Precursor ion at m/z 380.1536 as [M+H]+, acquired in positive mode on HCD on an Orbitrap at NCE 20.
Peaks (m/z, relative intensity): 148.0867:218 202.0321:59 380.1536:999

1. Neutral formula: C20H21N5OS
2. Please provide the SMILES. c1cc(C)nnc1N1CC(N(C)C(=O)c2sc(-c3ccccc3)nc2C)C1
